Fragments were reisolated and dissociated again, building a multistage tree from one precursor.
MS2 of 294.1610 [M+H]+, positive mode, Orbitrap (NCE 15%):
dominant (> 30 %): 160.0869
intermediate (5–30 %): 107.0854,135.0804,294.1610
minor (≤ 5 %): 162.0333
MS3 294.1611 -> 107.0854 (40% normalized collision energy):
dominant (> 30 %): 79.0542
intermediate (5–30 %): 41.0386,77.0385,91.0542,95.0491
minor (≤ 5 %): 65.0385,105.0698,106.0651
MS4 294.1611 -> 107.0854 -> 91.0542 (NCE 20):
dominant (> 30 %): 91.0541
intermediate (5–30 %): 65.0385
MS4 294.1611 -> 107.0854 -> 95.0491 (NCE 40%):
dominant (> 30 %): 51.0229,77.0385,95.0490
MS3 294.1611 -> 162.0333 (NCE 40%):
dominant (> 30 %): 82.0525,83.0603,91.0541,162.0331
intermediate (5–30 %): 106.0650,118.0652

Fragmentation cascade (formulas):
C18H20N3O+ -(C10H9N3O)-> C8H11+ -(CH4)-> C7H7+
{"formula": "C18H19N3O", "smiles": "O=C(Nc1[nH]ncc1-c1ccccc1)C1CC2C=CC1CC2"}
